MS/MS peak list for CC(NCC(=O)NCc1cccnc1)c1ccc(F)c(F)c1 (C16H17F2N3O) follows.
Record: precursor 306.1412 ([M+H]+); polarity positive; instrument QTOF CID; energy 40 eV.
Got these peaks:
101.0402 (0.97) | 141.0504 (1.00) [C8H7F2+] | 166.1006 (0.40)
